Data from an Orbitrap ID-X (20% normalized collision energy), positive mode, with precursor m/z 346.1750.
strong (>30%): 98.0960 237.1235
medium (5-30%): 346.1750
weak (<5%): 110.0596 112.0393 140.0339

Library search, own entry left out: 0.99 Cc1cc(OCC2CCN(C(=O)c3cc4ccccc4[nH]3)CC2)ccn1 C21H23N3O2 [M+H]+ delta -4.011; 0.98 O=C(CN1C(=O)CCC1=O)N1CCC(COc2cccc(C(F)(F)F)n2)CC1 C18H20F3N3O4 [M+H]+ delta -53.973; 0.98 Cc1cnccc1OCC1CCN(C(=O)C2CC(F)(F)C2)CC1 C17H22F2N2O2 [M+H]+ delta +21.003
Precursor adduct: [M+H]+
Neutral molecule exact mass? 345.1689
What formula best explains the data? C18H23N3O4
Exercise: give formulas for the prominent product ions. 237.1235 C12H17N2O3+, 98.0960 C6H12N+
Structure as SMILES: Cc1cccnc1OCC1CCN(C(=O)CN2C(=O)CCC2=O)CC1
